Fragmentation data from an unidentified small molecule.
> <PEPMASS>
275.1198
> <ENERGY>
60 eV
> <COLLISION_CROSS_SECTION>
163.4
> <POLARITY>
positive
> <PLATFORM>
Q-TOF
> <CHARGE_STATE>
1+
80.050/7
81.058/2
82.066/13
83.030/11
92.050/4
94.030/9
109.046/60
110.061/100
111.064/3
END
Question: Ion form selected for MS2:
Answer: [M+H]+
Question: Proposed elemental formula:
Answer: C15H15FN2O2
Question: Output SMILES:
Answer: c1(F)ccccc1CNC(=O)COc1ccc(C)nc1
